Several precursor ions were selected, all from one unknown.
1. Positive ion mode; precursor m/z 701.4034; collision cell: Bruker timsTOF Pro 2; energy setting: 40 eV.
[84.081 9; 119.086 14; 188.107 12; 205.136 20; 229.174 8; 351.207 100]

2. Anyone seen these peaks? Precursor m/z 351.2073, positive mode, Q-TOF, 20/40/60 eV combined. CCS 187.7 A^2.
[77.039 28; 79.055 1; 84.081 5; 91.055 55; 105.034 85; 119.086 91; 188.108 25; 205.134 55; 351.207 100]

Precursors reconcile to 350.1981 from 701.4034 as [2M+H]+; 350.2000 from 351.2073 as [M+H]+.
What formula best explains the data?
C22H26N2O2
For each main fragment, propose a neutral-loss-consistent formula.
from the [2M+H]+ precursor, 229.174 C15H21N2+; 205.136 C12H17N2O+; 119.086 C9H11+; 84.081 C5H10N+
Suggested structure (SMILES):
CC(C)(C(=O)NC1CCN(C(=O)c2ccccc2)CC1)c1ccccc1
